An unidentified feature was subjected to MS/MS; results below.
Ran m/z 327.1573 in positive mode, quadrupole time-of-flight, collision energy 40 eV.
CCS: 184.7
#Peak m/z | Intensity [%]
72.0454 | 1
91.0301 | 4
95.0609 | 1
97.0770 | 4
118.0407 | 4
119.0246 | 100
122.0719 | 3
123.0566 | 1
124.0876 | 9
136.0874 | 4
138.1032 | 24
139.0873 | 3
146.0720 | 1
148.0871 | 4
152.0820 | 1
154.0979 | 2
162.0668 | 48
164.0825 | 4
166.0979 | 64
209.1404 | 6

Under [M+H]+, neutral M equals 327.1573 - 1.0073 = 326.1500 Da.
Searched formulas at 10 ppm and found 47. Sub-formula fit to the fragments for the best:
C13H19FN6O3 -0.7 ppm, 100%
C16H18N6O2 +2.8 ppm, 100%
C15H22N2O6 +6.9 ppm, 100%
Candidates C16H18N6O2 and C15H22N2O6 share identical fragment coverage; final call C16H18N6O2 (+2.8 ppm, RDBE 11).
Fragment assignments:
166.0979 C8H12N3O+, loss of C8H7N3O
162.0668 C8H8N3O+, loss of C8H11N3O
138.1032 C7H12N3+, loss of C9H7N3O2
124.0876 C6H10N3+, loss of C10H9N3O2
119.0246 C6H3N2O+, loss of C10H16N4O
Fragment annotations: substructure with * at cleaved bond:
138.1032 *C(*)c1ccnc(N(C)C)n1
124.0876 *c1ccnc(N(C)C)n1
119.0246 *C(=O)c1c[nH]c(C#N)c1
ID: CN(C)c1nccc(C2CN(C(=O)c3c[nH]c(C#N)c3)CCO2)n1  FORMULA: C16H18N6O2
